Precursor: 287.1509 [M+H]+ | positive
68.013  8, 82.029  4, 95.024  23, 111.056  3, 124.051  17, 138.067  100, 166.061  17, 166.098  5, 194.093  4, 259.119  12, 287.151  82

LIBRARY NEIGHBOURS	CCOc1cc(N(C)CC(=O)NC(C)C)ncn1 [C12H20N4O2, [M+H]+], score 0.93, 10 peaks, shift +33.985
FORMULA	C15H18N4O2
PRECURSOR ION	C15H19N4O2+
FRAGMENTS	138.067 C6H8N3O+; 124.051 C5H6N3O+; 95.024 C4H3N2O+
RDBE	9
SMILES	CCOc1cc(N(C)CC(=O)Nc2ccccc2)ncn1
INSTRUMENT	Bruker timsTOF Pro 2
COLLISION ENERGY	stepped 20/40/60 eV
CCS	172.4
